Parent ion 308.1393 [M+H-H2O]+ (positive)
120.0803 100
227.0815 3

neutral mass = 325.1426
formula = C18H19N3O3
fragments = 227.0815 C13H11N2O2+, 120.0803 C8H10N+
smiles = Cn1cccc1C(O)CCNC(=O)c1cc(-c2ccccc2)on1
instrument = Orbitrap ID-X
collision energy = NCE 15
